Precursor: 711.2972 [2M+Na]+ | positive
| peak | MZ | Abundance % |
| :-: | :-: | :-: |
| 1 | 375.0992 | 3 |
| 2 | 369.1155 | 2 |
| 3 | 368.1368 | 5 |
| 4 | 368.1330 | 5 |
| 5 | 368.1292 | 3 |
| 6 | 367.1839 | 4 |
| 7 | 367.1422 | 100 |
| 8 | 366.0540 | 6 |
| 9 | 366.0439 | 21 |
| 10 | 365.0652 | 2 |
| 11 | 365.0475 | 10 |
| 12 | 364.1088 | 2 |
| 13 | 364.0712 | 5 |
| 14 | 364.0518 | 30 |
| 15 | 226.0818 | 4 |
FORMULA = C19H21FN2O3
RDBE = 10
INSTRUMENT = Bruker timsTOF Pro 2
COLLISION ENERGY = 60 eV
CCS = 245.4
